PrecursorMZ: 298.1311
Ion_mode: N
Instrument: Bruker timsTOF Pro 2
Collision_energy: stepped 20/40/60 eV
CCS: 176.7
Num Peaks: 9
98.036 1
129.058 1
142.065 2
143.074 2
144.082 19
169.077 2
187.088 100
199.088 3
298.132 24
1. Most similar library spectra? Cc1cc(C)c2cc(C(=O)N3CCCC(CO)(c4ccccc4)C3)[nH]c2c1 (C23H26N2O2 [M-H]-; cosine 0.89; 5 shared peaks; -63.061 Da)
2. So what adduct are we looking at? [M-H]-
3. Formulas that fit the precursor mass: C15H17N5O2 (+0.5 ppm), C10H18ClN9 (+3.4 ppm), C14H21NO6 (+5.0 ppm), C13H22N3O3P (-5.0 ppm), C9H19F2N5O4 (-7.1 ppm); 25 CHNOPSFCl formulas within 10 ppm
4. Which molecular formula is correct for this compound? C15H17N5O2
5. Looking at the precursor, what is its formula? C15H16N5O2-
6. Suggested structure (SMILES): Cc1ccc2[nH]c(C(=O)NCc3n[nH]c(=O)n3C)cc2c1C
